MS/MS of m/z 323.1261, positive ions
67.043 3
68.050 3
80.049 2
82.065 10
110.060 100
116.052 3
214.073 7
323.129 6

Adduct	[M+H]+
Candidate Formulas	C10H20Cl2N8 (+0.1 ppm), C13H15FN6O3 (-0.4 ppm), C16H14N6O2 (+3.1 ppm), C21H16F2O (+5.9 ppm), C13H20F2N2O3S (+7.9 ppm); 62 CHNOPSFCl formulas within 10 ppm
Formula	C16H14N6O2
Precursor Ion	C16H15N6O2+
Name	6-[(5-ethyl-1,3-oxazol-2-yl)methyl]-3-phenyl-3H,6H,7H-[1,2,3]triazolo[4,5-d]pyrimidin-7-one
Smiles	C(c1ncc(CC)o1)n1cnc2c(nnn2-c2ccccc2)c1=O
Instrument	Bruker timsTOF Pro 2
Collision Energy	20/40/60 eV combined
Ccs	249.0
